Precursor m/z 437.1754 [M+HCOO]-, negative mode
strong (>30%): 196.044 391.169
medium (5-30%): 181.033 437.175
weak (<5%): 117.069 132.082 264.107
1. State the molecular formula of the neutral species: C20H28N2O4S
2. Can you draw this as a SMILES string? O=C(NCC1CCOC1)C1CCN(S(=O)(=O)c2ccc3c(c2)CCC3)CC1
3. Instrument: Bruker timsTOF Pro 2
4. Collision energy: 20/40/60 eV combined
5. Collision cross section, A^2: 201.4
